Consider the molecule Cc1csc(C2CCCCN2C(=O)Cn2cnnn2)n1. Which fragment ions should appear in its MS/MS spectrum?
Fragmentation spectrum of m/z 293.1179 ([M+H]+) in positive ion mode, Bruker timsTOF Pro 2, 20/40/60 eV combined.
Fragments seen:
84.0812/34 [C5H10N+]
100.0218/35 [C4H6NS+]
112.0221/33 [C5H6NS+]
123.0920/21
137.0300/27 [C7H7NS+]
138.0376/50 [C7H8NS+]
139.0449/36 [C7H9NS+]
150.0380/19 [C8H8NS+]
164.0531/18 [C9H10NS+]
166.0691/100 [C9H12NS+]
166.0981/35
193.0802/84 [C10H13N2S+]
